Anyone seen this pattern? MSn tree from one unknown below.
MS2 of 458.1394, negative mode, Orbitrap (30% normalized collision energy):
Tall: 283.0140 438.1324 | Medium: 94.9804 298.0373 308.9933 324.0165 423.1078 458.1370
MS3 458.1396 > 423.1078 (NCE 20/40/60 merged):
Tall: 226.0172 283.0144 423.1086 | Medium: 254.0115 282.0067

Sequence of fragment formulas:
C22H22ClFN5O3- -(CH4F)-> C21H18ClN5O3-
{"adduct": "[M-H]-", "formula": "C22H23ClFN5O3", "smiles": "COc1cc2ncnc(Nc3cccc(Cl)c3F)c2cc1OC(=O)N1CCN(C)CC1C"}
